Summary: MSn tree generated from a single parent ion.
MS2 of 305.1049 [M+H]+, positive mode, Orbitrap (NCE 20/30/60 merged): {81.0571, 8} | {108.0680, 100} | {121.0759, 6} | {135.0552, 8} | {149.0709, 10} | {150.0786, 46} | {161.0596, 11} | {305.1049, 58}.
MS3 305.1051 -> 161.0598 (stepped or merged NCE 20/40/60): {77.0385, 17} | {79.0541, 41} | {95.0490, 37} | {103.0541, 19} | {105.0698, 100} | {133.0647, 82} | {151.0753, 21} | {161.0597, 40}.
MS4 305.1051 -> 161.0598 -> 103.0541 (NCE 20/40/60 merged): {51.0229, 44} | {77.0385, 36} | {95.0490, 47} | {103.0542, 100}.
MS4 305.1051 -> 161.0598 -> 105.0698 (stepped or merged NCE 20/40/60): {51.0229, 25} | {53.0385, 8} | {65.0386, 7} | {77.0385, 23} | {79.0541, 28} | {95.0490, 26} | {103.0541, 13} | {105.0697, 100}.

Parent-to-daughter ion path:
C16H18ClN2O2+ -(C6H9ClN2)-> C10H9O2+ -(C2H2O2)-> C8H7+
C16H18ClN2O2+ -(C6H9ClN2)-> C10H9O2+ -(C2O2)-> C8H9+
{"formula": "C16H17ClN2O2", "smiles": "O=C(COc1c(C)cc(C)cc1Cl)Nc1cccc(C)n1"}
